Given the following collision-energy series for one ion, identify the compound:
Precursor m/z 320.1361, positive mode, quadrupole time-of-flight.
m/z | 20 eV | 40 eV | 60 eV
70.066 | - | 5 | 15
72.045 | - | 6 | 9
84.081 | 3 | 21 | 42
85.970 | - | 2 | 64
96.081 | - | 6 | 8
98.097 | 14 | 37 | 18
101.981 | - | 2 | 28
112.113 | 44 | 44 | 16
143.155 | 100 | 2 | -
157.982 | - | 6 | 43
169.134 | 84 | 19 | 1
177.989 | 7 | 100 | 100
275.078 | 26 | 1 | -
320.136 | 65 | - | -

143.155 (C8H19N2+) dominates at low energy and 177.989 (C4H2F2N3OS+) at high energy.
- In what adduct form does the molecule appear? [M+H]+
- Give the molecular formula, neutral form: C12H19F2N5OS
- Give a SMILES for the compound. C1CCC1(CN(C)C(=O)Nc1nnc(C(F)F)s1)N(C)C
